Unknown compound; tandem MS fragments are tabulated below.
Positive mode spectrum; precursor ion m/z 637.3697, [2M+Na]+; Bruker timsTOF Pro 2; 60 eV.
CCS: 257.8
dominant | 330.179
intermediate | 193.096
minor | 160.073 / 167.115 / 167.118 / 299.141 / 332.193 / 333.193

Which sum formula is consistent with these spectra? C16H25N3O3. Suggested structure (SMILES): CNC(=O)C(CC(C)C)NC(=O)NCc1ccccc1OC.
